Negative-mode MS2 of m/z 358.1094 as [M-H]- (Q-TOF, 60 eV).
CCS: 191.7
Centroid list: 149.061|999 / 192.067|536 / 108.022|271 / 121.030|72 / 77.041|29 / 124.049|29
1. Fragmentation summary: 192.067 C10H10NO3-, 149.061 C9H9O2-, 108.022 C6H4O2-
2. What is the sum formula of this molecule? C19H18FNO5
3. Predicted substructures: carboxylic acid, amide, benzene ring, aryl fluoride
4. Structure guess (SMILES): O=C(NCC(C(=O)O)c1ccc(F)cc1)c1ccc2c(c1)OCCCO2
